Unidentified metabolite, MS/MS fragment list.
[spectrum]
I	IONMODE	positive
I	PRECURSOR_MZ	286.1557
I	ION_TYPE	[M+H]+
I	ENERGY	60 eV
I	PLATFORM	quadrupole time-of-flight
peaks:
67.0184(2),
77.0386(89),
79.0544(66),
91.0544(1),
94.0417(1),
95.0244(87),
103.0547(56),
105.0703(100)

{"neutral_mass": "285.1477", "precursor_ion": "C16H20N3O2+", "fragments": "105.0703 C8H9+; 103.0547 C8H7+; 95.0244 C4H3N2O+; 79.0544 C6H7+; 77.0386 C6H5+", "diagnostic_ions": "77.0386 = phenyl", "formula": "C16H19N3O2", "rdbe": "9", "groups": "amide; benzene ring; pyrazole", "smiles": "c1(C(=O)N(CCc2ccccc2)C2CCOC2)cc[nH]n1"}
